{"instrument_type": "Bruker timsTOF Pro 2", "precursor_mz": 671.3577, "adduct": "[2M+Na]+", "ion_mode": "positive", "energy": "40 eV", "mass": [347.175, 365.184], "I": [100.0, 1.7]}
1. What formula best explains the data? C20H24N2O2
